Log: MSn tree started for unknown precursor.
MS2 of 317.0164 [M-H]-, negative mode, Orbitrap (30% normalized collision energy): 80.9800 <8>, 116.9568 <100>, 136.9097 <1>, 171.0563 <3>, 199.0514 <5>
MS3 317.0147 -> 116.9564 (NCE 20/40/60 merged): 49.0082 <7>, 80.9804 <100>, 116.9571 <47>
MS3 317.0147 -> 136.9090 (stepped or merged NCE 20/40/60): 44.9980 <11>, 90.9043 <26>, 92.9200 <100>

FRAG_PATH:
C15H10ClN2O2S- -(C11H8N2O2)-> C4H2ClS-
FORMULA: C15H11ClN2O2S
SMILES: O=C(NCc1cncc(-c2ccoc2)c1)c1ccc(Cl)s1
